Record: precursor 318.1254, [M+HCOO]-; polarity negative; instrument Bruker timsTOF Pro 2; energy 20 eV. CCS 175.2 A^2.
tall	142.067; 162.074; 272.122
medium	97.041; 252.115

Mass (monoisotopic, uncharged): 273.1289. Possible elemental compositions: C15H16FN3O (-2.0 ppm), C17H20ClN (-4.5 ppm), C12H17F2N3O2 (-6.2 ppm), C8H21FN3O4P (+6.7 ppm); 14 CHNOPSFCl formulas within 10 ppm. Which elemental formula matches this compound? C12H17F2N3O2. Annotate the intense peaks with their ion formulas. 272.122 C12H16F2N3O2-; 252.115 C12H15FN3O2-; 162.074 C7H10F2NO-; 142.067 C7H9FNO-. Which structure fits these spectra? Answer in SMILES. Cc1noc(CCNC(=O)C2CCC(F)(F)CC2)n1.
